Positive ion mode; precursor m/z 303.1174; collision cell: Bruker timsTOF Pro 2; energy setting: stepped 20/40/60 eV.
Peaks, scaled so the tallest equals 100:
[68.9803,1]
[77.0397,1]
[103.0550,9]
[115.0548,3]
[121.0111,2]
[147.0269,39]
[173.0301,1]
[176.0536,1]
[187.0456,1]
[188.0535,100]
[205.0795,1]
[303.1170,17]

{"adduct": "[M+H]+", "neutral_mass": "302.1089", "precursor_ion": "C16H19N2O2S+", "fragments": "188.0535 C11H10NS+", "formula": "C16H18N2O2S", "rdbe": "9", "groups": "amide, benzene ring, thiazole", "name": "(2R)-N-{[3-(2-methyl-1,3-thiazol-4-yl)phenyl]methyl}oxolane-2-carboxamide", "smiles": "Cc1nc(-c2cccc(CNC(=O)C3CCCO3)c2)cs1"}
